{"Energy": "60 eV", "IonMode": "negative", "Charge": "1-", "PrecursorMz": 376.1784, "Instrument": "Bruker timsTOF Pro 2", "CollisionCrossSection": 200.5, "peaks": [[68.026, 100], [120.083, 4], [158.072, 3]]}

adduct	[M-H]-
neutral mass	377.1852
candidate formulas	C15H29Cl2N7 (-1.3 ppm), C21H23N5O2 (+1.3 ppm), C13H28ClN9S (-5.3 ppm); 60 CHNOPSFCl formulas within 10 ppm
formula	C21H23N5O2
precursor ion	C21H22N5O2-
fragments	158.072 C9H8N3-; 120.083 C8H10N-; 68.026 C2H2N3-
smiles	Cc1cccc(NC(=O)CN(C)C(=O)c2ccc(Cn3cncn3)cc2)c1C
